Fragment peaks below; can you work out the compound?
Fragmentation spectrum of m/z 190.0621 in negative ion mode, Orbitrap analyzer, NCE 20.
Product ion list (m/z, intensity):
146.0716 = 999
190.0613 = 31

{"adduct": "[M-H]-", "precursor_ion": "C9H8N3O2-", "formula": "C9H9N3O2", "groups": "carboxylic acid, pyridine, pyrazole", "smiles": "Cc1cc(C(=O)O)c2cnn(C)c2n1", "name": "1,6-dimethyl-1H-pyrazolo[3,4-b]pyridine-4-carboxylic acid"}
